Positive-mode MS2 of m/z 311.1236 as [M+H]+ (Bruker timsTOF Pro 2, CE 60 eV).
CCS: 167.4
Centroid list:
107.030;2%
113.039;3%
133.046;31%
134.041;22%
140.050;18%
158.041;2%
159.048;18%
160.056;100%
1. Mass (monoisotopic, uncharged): 310.1151
2. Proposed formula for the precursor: C15H20FN2O2S+
3. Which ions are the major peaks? 160.056 C10H7FN+
4. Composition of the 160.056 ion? C10H7FN+
5. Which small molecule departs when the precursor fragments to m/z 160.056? C5H13NO2S
6. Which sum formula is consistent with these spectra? C15H19FN2O2S
7. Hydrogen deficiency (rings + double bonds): 7
8. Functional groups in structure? sulfonamide, benzene ring, pyridine, aryl fluoride
9. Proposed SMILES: CCCCS(=O)(=O)N(C)Cc1ccc(F)c2cccnc12
